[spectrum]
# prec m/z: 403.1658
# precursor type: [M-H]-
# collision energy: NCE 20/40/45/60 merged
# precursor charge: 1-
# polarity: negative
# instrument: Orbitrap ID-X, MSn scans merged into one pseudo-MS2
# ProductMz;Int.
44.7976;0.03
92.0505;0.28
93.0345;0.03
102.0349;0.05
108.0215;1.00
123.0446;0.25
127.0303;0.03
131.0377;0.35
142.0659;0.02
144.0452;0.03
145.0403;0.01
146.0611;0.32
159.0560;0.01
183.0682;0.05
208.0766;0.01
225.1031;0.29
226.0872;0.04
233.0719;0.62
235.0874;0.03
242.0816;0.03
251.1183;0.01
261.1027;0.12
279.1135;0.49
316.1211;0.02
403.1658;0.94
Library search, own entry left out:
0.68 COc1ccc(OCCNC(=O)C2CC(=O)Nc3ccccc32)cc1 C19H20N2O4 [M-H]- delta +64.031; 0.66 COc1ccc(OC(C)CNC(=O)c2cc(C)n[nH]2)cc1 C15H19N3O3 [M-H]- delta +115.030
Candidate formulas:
C16H34ClO7P (0.0 ppm), C24H24N2O4 (-1.3 ppm), C24H27ClF2O (+3.0 ppm), C15H23F3N8S (+3.0 ppm), C15H33ClN2O6S (-4.2 ppm); 63 CHNOPSFCl formulas within 5 ppm
What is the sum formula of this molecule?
C24H24N2O4
Composition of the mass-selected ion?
C24H23N2O4-
Please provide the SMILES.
COc1ccc(OC(C)C(=O)Nc2ccccc2C(=O)NCc2ccccc2)cc1
